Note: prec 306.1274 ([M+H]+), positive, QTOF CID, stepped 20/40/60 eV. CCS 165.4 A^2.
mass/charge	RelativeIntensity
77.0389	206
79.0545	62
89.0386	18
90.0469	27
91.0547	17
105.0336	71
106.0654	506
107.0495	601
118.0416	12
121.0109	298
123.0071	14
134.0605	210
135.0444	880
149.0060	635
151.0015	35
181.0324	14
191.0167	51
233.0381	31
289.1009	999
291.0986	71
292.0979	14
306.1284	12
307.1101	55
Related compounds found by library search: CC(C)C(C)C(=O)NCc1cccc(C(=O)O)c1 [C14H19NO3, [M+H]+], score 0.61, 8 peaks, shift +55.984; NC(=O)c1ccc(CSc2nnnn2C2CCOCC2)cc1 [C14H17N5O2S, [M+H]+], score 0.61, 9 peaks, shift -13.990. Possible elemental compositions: C7H21ClFN7OS (+0.1 ppm), C13H13F2N7 (+0.2 ppm), C15H19N3O2S (+1.1 ppm), C17H17F2NO2 (-8.6 ppm); 40 CHNOPSFCl formulas within 10 ppm. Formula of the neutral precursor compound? C15H19N3O2S. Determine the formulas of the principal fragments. 289.1009 C15H17N2O2S+, 149.0060 C8H5OS+, 107.0495 C7H7O+. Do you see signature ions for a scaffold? 105.0336 = benzoyl; 77.0389 = phenyl. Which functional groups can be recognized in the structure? amide; thioether; benzene ring. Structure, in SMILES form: CC(C)(C)c1noc(CSCc2ccc(C(N)=O)cc2)n1.
